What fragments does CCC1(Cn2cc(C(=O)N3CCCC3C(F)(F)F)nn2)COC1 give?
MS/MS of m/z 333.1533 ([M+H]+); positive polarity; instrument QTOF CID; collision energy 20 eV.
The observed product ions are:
99.0808 (9, C6H11O+), 140.0686 (6, C5H9F3N+), 152.0683 (4), 166.0475 (4, C6H7F3NO+), 166.0866 (2), 168.1027 (16), 194.0928 (7, C9H12N3O2+), 207.0744 (40), 221.0903 (4), 305.1473 (9), 333.1535 (100, C14H20F3N4O2+)
